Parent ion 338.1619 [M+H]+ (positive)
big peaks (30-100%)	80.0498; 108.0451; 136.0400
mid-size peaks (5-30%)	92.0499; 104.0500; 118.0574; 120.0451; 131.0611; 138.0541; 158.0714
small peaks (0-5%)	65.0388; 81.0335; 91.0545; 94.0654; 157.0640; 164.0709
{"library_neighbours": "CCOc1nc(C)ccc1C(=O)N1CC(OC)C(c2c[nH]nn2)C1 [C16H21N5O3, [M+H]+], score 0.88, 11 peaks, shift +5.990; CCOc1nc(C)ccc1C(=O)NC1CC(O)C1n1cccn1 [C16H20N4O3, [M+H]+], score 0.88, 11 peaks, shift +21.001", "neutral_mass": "337.1539", "candidate_formulas": "C13H22F3N5S (-0.5 ppm), C12H24ClF4N3O (+0.7 ppm), C18H19N5O2 (+2.2 ppm); 37 CHNOPSFCl formulas within 10 ppm", "formula": "C18H19N5O2", "fragments": "136.0400 C7H6NO2+, 108.0451 C6H6NO+, 80.0498 C5H6N+", "smiles": "CCOc1nc(C)ccc1C(=O)NCc1cccnc1-n1cccn1", "instrument": "Bruker timsTOF Pro 2", "collision_energy": "60 eV", "ccs": "180.1"}
